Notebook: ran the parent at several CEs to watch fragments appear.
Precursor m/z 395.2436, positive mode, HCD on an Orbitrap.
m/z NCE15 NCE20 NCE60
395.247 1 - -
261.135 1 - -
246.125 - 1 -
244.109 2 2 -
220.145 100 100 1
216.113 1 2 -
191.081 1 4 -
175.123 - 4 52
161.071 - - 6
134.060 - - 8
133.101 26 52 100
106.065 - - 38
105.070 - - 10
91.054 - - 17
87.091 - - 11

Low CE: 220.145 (C12H18N3O+) most intense. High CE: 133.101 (C10H13+) most intense.
Question: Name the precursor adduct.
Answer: [M+H]+
Question: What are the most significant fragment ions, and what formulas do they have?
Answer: 220.145 C12H18N3O+, 175.123 C11H15N2+, 133.101 C10H13+, 106.065 C7H8N+, 105.070 C8H9+, 91.054 C7H7+, 87.091 C4H11N2+
Question: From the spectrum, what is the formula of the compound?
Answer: C23H30N4O2
Question: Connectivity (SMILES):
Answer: Cc1cc(C)c(CNC(=O)N2CCN(C(C(N)=O)c3ccccc3)CC2)c(C)c1
